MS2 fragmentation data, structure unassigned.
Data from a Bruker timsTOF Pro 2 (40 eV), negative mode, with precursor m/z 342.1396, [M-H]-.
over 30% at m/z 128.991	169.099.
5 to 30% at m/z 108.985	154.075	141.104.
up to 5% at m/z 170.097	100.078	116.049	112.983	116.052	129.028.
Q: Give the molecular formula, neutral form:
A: C16H23ClFN3O2
Q: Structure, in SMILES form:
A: CCC(C)NC(=O)C(C)NC(=O)N(C)Cc1ccc(Cl)c(F)c1
